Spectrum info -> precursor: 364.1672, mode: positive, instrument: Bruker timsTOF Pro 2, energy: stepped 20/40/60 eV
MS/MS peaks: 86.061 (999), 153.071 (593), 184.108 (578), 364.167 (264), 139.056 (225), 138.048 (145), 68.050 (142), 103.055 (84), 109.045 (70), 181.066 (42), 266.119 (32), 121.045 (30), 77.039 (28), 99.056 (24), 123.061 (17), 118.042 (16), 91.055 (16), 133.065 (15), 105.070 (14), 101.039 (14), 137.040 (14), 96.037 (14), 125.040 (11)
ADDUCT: [M+H]+
FORMULA: C18H22FN3O4
SMILES: CCc1noc(C2CC(O)CN2C(=O)CCc2cccc(OC)c2F)n1
NAME: 1-[(2R,4S)-2-(3-ethyl-1,2,4-oxadiazol-5-yl)-4-hydroxypyrrolidin-1-yl]-3-(2-fluoro-3-methoxyphenyl)propan-1-one
